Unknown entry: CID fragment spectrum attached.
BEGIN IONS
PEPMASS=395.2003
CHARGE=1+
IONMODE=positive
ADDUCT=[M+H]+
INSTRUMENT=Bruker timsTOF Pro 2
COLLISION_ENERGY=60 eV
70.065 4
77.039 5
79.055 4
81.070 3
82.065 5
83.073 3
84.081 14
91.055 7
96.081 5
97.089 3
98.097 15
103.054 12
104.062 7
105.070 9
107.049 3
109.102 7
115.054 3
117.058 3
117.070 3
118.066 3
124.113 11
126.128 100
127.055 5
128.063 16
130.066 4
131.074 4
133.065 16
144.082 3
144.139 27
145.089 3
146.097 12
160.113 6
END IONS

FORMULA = C20H30N2O4S
GROUPS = amide, alcohol, sulfonamide, benzene ring, piperidine
SMILES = CCC1(CO)CCCN(C(=O)CCc2ccc(S(=O)(=O)NC3CC3)cc2)C1
